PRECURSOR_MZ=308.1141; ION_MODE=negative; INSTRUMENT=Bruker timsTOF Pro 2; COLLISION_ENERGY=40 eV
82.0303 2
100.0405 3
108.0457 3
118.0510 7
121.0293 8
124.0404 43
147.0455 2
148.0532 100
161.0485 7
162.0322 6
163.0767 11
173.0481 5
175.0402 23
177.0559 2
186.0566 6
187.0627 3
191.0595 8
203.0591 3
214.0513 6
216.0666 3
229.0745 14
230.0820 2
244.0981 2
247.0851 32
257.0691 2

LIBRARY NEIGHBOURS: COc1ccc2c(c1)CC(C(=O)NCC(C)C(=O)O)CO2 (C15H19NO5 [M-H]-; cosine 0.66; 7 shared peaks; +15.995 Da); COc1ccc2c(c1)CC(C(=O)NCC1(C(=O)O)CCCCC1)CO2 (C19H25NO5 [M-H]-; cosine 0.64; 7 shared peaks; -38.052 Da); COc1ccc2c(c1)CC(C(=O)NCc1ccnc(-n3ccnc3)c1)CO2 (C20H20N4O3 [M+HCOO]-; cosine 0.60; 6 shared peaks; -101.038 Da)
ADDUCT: [M-H]-
FORMULA: C15H19NO6
FRAGMENTS: 247.0851 C13H13NO4-; 175.0402 C10H7O3-; 163.0767 C10H11O2-; 148.0532 C9H8O2-; 124.0404 C6H6NO2-
SMILES: COc1ccc2c(c1)CC(C(=O)NCC(C)(O)C(=O)O)CO2
NAME: 2-hydroxy-3-[(6-methoxy-3,4-dihydro-2H-1-benzopyran-3-yl)formamido]-2-methylpropanoic acid
